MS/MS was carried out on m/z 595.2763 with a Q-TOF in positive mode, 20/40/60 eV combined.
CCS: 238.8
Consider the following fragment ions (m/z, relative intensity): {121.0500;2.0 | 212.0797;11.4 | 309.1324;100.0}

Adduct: [2M+Na]+
Formula: C15H18N4O2
Precursor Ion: C30H36N8NaO4+
Smiles: Cc1ccc(C)c(-n2cnc(=O)n2C2CCN(C)C2=O)c1
